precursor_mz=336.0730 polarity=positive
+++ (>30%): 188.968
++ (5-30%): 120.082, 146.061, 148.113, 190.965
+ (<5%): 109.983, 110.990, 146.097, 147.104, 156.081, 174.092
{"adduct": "[M+H]+", "neutral_mass": "335.0650", "formula": "C16H17NO3S2", "fragments": "188.968 C6H5O3S2+, 148.113 C10H14N+, 146.061 C9H8NO+", "smiles": "Cc1ccc2c(c1)N(C(=O)c1csc(S(C)(=O)=O)c1)CCC2", "instrument": "Bruker timsTOF Pro 2", "collision_energy": "40 eV", "ccs": "173.4"}
